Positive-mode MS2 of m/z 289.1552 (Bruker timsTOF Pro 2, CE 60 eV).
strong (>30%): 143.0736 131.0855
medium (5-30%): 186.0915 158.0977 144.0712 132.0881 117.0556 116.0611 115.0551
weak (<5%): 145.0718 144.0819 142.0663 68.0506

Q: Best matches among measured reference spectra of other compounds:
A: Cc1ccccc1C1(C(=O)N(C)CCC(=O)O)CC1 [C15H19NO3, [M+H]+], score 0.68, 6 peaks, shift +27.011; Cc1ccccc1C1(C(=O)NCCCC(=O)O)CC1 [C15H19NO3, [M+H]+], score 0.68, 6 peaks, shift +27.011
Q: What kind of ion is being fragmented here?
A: [M+H]+
Q: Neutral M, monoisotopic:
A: 288.1474
Q: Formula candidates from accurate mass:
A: C9H20N8OS (-0.5 ppm), C16H20N2O3 (+1.8 ppm), C15H25ClO3 (-4.5 ppm), C9H17FN8O2 (+7.2 ppm), C13H24N2O3S (-9.9 ppm); 20 CHNOPSFCl formulas within 10 ppm
Q: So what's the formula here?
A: C16H20N2O3
Q: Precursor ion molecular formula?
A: C16H21N2O3+
Q: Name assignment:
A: (3R,4R)-1-[6-(propan-2-yl)-1H-indole-2-carbonyl]pyrrolidine-3,4-diol
Q: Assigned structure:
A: CC(C)c1ccc2cc(C(=O)N3CC(O)C(O)C3)[nH]c2c1
